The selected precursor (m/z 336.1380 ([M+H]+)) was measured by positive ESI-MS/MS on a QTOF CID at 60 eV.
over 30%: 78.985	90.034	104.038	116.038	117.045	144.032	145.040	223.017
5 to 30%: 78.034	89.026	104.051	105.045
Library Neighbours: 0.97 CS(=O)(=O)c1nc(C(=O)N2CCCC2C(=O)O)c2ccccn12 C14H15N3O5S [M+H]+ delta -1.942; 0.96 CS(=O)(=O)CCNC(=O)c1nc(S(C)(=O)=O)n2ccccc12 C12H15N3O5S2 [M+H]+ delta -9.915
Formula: C16H21N3O3S
Smiles: CC(C)C1CCCN1C(=O)c1nc(S(C)(=O)=O)n2ccccc12
